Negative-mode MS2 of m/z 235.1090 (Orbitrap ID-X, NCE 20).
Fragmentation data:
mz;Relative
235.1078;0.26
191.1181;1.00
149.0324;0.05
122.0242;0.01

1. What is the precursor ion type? [M-H]-
2. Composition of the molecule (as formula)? C12H16N2O3
3. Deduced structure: CC(C)(C)CNC(=O)c1ccc(C(=O)O)nc1
